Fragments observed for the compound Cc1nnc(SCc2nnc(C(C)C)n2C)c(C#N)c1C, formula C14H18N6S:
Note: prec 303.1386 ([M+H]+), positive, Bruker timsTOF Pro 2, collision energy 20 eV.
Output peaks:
    138.1030		76
    170.0754		10
    270.1593		13
    303.1391		100
Collision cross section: 172.8
